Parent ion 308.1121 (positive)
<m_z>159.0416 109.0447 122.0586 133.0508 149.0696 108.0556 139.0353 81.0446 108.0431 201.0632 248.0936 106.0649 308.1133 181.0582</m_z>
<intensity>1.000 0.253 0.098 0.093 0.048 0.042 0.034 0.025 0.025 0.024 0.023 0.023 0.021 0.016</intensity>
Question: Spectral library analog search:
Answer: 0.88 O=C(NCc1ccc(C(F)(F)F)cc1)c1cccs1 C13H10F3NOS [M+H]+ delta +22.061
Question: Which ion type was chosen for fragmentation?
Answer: [M+H]+
Question: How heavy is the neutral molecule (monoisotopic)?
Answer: 307.1045
Question: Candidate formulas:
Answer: C14H12F3N5 (+1.1 ppm), C16H18FNO2S (+1.9 ppm), C11H13F4N5O (-2.6 ppm), C7H19ClFN5O5 (-3.4 ppm); 16 CHNOPSFCl formulas within 5 ppm
Question: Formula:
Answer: C14H12F3N5
Question: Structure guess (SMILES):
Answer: Cc1cc(NCc2ccc(C(F)(F)F)cc2)n2ncnc2n1
Question: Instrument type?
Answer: Orbitrap ID-X
Question: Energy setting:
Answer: NCE 60
